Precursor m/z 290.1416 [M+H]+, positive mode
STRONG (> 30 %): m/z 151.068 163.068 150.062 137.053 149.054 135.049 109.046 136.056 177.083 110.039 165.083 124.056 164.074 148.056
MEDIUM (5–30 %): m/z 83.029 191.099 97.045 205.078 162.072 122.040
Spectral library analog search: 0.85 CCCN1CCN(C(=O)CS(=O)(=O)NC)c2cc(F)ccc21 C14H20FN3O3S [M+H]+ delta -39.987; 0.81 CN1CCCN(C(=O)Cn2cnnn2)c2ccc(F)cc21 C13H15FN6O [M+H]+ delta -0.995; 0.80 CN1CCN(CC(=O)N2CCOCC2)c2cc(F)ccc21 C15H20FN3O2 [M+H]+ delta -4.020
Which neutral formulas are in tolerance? C14H16FN5O (+1.5 ppm), C10H21F2NO6 (+2.2 ppm), C11H17F2N5O2 (-2.4 ppm), C17H15N5 (+5.5 ppm), C9H16F5N5 (+6.0 ppm); 21 CHNOPSFCl formulas within 10 ppm
Formula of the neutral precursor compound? C14H16FN5O
Note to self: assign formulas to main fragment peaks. 177.083 C10H10FN2+; 163.068 C9H8FN2+; 151.068 C8H8FN2+; 137.053 C7H6FN2+; 136.056 C8H7FN+; 135.049 C8H6FN+; 110.039 C6H5FN+; 109.046 C7H6F+
Ring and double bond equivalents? 9
Candidate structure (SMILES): CN1CCCN(C(=O)Cn2cncn2)c2ccc(F)cc21
Which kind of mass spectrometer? Bruker timsTOF Pro 2
Collision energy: 60 eV
CCS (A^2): 168.8
